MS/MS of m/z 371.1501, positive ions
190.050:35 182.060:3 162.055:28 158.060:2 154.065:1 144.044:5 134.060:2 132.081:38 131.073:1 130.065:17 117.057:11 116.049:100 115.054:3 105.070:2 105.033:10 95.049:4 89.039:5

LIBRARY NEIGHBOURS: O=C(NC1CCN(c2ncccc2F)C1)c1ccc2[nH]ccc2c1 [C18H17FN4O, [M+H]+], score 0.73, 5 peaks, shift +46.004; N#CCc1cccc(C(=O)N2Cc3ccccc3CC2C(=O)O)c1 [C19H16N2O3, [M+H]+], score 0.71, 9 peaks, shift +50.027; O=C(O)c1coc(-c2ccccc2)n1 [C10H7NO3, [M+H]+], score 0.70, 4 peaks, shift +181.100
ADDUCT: [M+H]+
NEUTRAL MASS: 370.1430
CANDIDATE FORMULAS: C22H18N4O2 (-0.4 ppm), C14H28ClN2O5P (+1.0 ppm), C15H23F4N2O2P (-1.4 ppm), C16H23ClF4N2O (-1.8 ppm), C19H27FO2S2 (-2.2 ppm); 46 CHNOPSFCl formulas within 5 ppm
FORMULA: C22H18N4O2
GROUPS: amide, benzene ring, pyrazole
SMILES: O=C(c1coc(-c2ccccc2)n1)N1CC(n2cccn2)Cc2ccccc21
INSTRUMENT: Orbitrap ID-X
COLLISION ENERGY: NCE 60%
